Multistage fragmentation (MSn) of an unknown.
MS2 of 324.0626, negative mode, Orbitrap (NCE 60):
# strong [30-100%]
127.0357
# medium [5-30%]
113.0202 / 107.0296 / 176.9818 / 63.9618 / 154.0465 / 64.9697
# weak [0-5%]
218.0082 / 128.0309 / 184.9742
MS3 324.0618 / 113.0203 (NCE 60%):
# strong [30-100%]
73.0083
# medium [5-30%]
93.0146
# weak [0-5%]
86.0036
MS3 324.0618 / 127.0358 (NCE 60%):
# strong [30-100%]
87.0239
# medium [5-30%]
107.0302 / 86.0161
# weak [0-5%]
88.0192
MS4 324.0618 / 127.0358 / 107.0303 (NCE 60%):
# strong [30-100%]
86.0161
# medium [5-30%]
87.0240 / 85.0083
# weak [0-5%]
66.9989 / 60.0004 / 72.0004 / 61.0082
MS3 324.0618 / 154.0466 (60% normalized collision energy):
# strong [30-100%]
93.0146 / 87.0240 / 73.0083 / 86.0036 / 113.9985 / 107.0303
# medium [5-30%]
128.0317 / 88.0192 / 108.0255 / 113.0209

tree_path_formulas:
C14H12F2N3O2S-, minus C8H9N3O2S gives C6H3F2-
Adduct	[M-H]-
Formula	C14H13F2N3O2S
Smiles	Fc1cc(F)cc(S(=O)(=O)NC2CN(c3ccccn3)C2)c1
